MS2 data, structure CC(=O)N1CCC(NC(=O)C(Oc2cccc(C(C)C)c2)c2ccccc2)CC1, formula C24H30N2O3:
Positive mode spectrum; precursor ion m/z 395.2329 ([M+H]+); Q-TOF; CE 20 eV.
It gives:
-----
82.0657; 24 C5H8N+
124.0762; 100 C7H10NO+
126.0920; 94 C7H12NO+
143.1185; 85 C7H15N2O+
225.1279; 37 C16H17O+
231.1502; 21 C14H19N2O+
259.1448; 71 C15H19N2O2+
395.2336; 26 C24H31N2O3+
-----
